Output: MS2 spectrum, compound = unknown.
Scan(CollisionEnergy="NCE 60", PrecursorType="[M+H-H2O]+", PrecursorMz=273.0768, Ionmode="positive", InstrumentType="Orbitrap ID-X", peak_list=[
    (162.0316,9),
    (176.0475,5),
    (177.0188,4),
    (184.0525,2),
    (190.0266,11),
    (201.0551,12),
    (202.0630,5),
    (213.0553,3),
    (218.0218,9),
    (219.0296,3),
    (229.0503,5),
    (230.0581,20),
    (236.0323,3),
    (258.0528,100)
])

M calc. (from [M+H-H2O]+): 273.0768 + 17.0033 = 290.0801 Da
At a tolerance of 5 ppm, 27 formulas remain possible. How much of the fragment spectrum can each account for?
C7H16ClFN4O5 +2.6 ppm, 75%
C15H14O6 +3.6 ppm, 99%
C13H16F2O3S +4.4 ppm, 97%
Fragment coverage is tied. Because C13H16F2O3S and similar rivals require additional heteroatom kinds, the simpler C15H14O6 is chosen (+3.6 ppm; RDBE 9).
Going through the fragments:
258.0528 C14H10O5+, loss of a methyl radical (CH3)
230.0581 C13H10O4+, loss of C2H3O
229.0503 C13H9O4+, loss of C2H4O
218.0218 C11H6O5+, loss of C4H7
202.0630 C12H10O3+, loss of C3H3O2
201.0551 C12H9O3+, loss of C3H4O2
190.0266 C10H6O4+, loss of C5H7O
176.0475 C10H8O3+, loss of C5H5O2
162.0316 C9H6O3+, loss of C6H7O2
Structural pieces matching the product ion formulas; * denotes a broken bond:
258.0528 *c1cc(O)cc2cc3c(c(O)c12)C(=O)CC(C)(O)O3
230.0581 *CC(=O)c1c(*)cc2cc(O)cc(OC)c2c1O
229.0503 *CC(=O)c1c(*)cc2cc(O)cc(OC)c2c1O
What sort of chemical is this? Organoheterocyclic compounds > Naphthopyrans > Naphthopyranones
Source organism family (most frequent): Trichocomaceae
Matched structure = O8-Demethylfonsecin B, C15H14O6, COc1cc(O)cc2cc3c(c(O)c12)C(=O)CC(C)(O)O3
